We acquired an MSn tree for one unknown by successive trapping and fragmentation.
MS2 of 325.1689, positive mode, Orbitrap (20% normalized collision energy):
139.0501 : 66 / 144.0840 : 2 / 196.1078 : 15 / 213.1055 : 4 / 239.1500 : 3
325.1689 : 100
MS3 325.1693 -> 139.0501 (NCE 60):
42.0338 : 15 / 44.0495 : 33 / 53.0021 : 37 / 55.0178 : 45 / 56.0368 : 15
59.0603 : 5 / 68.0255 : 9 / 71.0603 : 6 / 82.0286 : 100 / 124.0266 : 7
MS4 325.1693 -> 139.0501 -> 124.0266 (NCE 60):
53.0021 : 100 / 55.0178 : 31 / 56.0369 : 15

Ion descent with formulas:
C15H25N4O2S+ -(C9H18N2S)-> C6H7N2O2+ -(CH3)-> C5H4N2O2+
How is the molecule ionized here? [M+H]+. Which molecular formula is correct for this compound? C15H24N4O2S. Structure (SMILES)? C1SCCC1N1CCCN(C(=O)c2cn(C)nc2OC)CC1.
